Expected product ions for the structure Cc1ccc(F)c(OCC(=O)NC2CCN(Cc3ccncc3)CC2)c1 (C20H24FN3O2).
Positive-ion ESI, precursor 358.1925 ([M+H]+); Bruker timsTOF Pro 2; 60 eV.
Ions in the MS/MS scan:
Ion m/z,abundance,label
65.0393,0.05,
80.0502,0.31,
82.0658,0.11,C5H8N+
91.0546,0.06,C7H7+
92.0500,1.00,C6H6N+
94.0648,0.08,C6H8N+
96.0814,0.07,C6H10N+
106.0655,0.21,C7H8N+
107.0605,0.05,C6H7N2+
109.0452,0.08,C7H6F+
111.0671,0.22,C6H9NO+
119.0610,0.11,
121.0764,0.14,C7H9N2+
139.0555,0.08,C8H8FO+
147.0998,0.12,
175.1237,0.18,
CCS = 190.1
